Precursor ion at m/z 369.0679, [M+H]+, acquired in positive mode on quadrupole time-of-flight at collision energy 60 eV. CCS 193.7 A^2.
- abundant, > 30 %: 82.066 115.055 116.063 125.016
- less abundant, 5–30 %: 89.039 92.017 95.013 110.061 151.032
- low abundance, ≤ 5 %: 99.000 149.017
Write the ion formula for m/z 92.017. C2H6NOS+. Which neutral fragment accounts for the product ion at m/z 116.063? C7H10ClN2O4S. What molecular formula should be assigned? C16H17ClN2O4S. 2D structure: CN(C)S(=O)(=O)c1ccc(C(=O)NC2CC2c2ccc(Cl)cc2)o1.
